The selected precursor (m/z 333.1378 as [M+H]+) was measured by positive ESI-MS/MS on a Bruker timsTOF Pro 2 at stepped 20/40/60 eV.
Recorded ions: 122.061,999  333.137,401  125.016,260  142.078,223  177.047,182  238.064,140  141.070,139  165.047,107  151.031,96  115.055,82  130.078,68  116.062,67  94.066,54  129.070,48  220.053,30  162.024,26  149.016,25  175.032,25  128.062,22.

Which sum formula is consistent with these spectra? C18H21ClN2O2. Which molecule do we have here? [(3S,4R)-4-(4-chlorophenyl)-1-(1,5-dimethyl-1H-pyrrole-2-carbonyl)pyrrolidin-3-yl]methanol. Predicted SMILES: C1(c2ccc(Cl)cc2)CN(C(=O)c2ccc(C)n2C)CC1CO.
